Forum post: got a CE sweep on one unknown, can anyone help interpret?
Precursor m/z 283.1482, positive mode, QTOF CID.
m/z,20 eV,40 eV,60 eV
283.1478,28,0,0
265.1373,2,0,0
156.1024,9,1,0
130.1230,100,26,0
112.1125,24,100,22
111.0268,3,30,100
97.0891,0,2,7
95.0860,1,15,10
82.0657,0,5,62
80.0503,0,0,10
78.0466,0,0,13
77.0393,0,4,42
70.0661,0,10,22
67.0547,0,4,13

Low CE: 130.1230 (C7H16NO+) most intense. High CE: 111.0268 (C6H7S+) most intense.
Adduct: [M+H]+
Formula: C14H22N2O2S
Name: 2,2,6-trimethyl-N-[2-(thiophen-3-yl)ethyl]morpholine-4-carboxamide
Smiles: CC1CN(C(=O)NCCc2ccsc2)CC(C)(C)O1
